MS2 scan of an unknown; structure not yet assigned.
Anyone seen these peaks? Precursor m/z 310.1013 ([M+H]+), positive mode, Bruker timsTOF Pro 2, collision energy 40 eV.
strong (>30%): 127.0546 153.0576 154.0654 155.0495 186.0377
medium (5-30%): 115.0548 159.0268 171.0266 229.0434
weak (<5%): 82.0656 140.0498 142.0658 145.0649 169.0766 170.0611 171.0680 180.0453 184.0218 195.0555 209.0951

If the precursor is [M+H]+, then M = 310.1013 - 1.0073 = 309.0940 Da.
My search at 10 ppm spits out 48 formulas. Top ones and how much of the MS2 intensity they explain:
C9H17ClFN7S +0.5 ppm, 94%
C17H15N3OS +1.4 ppm, 99%
C14H16FN3O2S -2.3 ppm, 98%
C15H20NO2PS -3.9 ppm, 93%
Parsimony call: C17H15N3OS (+1.4 ppm, RDBE 12) beats C14H16FN3O2S, which covers the fragments equally but needs more heteroatom kinds.
Fragment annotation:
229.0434 C12H9N2OS+, loss of C5H7N
195.0555 C12H7N2O+, loss of C5H9NS
169.0766 C11H9N2+, loss of C6H7NOS
127.0546 C10H7+, loss of C7H9N3OS
Structure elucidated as CC(CCC#N)Sc1nnc(-c2ccc3ccccc3c2)o1; its formula is C17H15N3OS.
